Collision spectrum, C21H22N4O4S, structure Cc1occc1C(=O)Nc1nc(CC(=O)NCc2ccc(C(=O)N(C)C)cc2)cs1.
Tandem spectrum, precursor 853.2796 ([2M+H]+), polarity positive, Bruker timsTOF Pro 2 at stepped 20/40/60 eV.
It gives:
109.0288/118 [C6H5O2+]
162.0916/135 [C10H12NO+]
179.1180/23 [C10H15N2O+]
249.0331/34 [C11H9N2O3S+]
382.0854/94 [C19H16N3O4S+]
427.1437/1000 [C21H23N4O4S+]
